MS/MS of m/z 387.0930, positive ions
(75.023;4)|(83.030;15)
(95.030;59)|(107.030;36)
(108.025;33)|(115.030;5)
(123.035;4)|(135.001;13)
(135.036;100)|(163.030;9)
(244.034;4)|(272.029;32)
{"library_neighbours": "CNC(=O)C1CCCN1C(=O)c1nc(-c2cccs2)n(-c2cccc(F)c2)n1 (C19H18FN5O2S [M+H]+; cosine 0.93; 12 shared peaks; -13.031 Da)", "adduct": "[M+H]+", "formula": "C18H15FN4O3S", "groups": "carboxylic acid, amide, benzene ring, pyrrolidine, thiophene, aryl fluoride", "smiles": "O=C(O)C1CCCN1C(=O)c1nc(-c2cccs2)n(-c2cccc(F)c2)n1", "instrument": "Bruker timsTOF Pro 2", "collision_energy": "60 eV", "ccs": "188.1"}
